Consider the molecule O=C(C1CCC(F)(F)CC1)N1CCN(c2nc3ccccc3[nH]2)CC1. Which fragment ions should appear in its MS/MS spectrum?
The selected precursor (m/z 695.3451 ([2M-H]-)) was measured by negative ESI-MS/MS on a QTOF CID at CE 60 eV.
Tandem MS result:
```text
158.0725=6
184.0885=3
201.1144=30
347.1692=100
```
Collision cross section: 260.5
